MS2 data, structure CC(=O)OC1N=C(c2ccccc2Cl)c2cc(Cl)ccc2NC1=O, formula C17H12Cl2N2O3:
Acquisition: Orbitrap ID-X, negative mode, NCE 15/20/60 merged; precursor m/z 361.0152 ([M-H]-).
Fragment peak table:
dominant: 297.0423 [C16H10ClN2O2-] | intermediate: 41.9979 [CNO-]; 59.0131 [C2H3O2-]; 86.0239 [C3H4NO2-]; 102.0342 [C7H4N-]; 283.0264 [C15H8ClN2O2-]; 300.9923 [C15H7Cl2N2O-]; 333.0195 [C16H11Cl2N2O2-]
